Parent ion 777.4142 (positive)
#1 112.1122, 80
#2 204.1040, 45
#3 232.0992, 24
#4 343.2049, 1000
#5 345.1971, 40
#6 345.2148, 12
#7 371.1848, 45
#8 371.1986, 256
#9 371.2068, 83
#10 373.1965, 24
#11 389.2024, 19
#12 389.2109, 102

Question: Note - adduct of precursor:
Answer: [2M+H]+
Question: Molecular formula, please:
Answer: C18H32N2O5S
Question: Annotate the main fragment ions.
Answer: 371.1986 C18H31N2O4S+; 343.2049 C17H31N2O3S+; 204.1040 C9H18NO2S+; 112.1122 C7H14N+
Question: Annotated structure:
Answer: CCCCS(=O)(=O)N1CCC(C(=O)NC2(C(=O)O)CCC(C)CC2)CC1
Question: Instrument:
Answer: Bruker timsTOF Pro 2
Question: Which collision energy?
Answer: 40 eV
Question: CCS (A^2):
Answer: 286.7
